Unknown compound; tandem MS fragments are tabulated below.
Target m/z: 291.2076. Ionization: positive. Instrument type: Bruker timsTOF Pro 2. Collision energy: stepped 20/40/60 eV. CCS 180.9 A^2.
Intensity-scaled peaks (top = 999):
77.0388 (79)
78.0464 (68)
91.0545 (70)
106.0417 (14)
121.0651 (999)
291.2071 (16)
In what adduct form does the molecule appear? [M+H]+. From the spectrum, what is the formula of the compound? C17H26N2O2. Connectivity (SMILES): COc1ccc(CNCCC(=O)NC2CCCCC2)cc1. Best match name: N-cyclohexyl-3-{[(4-methoxyphenyl)methyl]amino}propanamide.
